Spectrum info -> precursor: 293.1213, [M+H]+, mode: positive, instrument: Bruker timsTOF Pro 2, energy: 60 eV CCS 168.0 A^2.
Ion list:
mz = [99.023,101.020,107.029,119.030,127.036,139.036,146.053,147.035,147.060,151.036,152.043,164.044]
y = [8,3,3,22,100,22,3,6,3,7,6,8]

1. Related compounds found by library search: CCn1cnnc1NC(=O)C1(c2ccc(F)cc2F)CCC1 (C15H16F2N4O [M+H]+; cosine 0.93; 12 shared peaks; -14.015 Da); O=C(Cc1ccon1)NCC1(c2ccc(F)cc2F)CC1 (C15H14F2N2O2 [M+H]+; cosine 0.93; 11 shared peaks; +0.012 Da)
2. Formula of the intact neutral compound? C14H14F2N4O
3. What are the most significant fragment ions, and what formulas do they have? 164.044 C10H6F2+; 151.036 C9H5F2+; 139.036 C8H5F2+; 127.036 C7H5F2+; 119.030 C8H4F+
4. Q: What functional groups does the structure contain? amide; benzene ring; aryl fluoride
5. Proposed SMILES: O=C(Cn1ccnn1)NCC1(c2ccc(F)cc2F)CC1
6. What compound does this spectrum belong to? N-{[1-(2,4-difluorophenyl)cyclopropyl]methyl}-2-(1H-1,2,3-triazol-1-yl)acetamide
